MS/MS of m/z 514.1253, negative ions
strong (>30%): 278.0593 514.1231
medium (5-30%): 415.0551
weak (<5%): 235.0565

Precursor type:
[M-H]-
What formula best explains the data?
C25H23F2N3O5S
SMILES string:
FC(F)Oc1ccc(-c2cccc(Oc3ccc(C#N)cc3S(=O)(=O)NC(=O)NC(C)(C)C)c2)cc1
Instrument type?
Orbitrap ID-X
CE:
NCE 20
